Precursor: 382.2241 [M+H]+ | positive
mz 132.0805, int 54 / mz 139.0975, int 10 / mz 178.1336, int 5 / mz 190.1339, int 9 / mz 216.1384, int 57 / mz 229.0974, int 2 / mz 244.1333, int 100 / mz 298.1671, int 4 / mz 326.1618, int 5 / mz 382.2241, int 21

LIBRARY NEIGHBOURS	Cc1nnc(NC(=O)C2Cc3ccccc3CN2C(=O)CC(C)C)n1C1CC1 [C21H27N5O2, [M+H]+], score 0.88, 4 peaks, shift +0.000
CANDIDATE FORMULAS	C18H36FNO2S2 (-0.9 ppm), C21H27N5O2 (+0.9 ppm), C15H33Cl2N7 (-1.6 ppm); 19 CHNOPSFCl formulas within 5 ppm
FORMULA	C21H27N5O2
GROUPS	amide; benzene ring
SMILES	Cc1nnc2n1CCN(C(=O)C1Cc3ccccc3CN1C(=O)CC(C)C)C2
INSTRUMENT	Orbitrap ID-X
COLLISION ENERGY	NCE 20%
